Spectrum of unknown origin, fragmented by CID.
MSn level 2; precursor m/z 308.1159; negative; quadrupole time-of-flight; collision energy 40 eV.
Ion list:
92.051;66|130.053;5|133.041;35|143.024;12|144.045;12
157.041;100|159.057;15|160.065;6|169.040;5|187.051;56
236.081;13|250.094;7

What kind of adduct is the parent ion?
[M-H]-
Monoisotopic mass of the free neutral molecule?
309.1226
Ion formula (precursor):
C16H14N5O2-
Which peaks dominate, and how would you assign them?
157.041 C9H5N2O-, 133.041 C7H5N2O-, 92.051 C6H6N-
What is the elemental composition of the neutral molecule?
C16H15N5O2
What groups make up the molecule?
amide; alcohol; benzene ring; pyridine
Proposed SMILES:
Cc1cncc(C(=O)Nc2ccc(-n3cc(CO)nn3)cc2)c1
